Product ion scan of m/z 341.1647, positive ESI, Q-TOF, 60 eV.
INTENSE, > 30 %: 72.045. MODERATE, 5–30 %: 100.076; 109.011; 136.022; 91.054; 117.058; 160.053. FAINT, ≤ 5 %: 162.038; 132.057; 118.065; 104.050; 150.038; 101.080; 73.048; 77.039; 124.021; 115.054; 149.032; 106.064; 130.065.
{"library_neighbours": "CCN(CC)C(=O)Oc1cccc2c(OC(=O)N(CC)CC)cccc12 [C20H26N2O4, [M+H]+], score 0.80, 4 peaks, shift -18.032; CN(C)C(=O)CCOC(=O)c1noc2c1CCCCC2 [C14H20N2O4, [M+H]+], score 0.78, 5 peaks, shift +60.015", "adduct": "[M+H]+", "neutral_mass": "340.1569", "formula": "C15H24N4O3S", "smiles": "CCN(CC)C(=O)N1CCN(c2ccccc2S(N)(=O)=O)CC1"}
